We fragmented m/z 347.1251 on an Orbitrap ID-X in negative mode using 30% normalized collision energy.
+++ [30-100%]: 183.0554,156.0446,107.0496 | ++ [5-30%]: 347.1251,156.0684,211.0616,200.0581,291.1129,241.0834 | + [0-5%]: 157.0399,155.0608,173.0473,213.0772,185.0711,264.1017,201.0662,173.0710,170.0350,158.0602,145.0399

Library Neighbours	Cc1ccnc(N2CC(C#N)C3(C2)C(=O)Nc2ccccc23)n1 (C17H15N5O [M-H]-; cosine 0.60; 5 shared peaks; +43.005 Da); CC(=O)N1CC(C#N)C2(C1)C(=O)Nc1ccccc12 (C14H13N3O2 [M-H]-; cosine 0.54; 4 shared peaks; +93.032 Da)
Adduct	[M-H]-
Formula	C18H16N6O2
Fragments	183.0554 C11H7N2O-; 156.0446 C10H6NO-; 107.0496 C7H7O-
Groups	ester; benzene ring; pyridine
Smiles	C1(C(=O)OCc2ccccc2)=C(C)Nc2nnnn2C1c1ccccn1
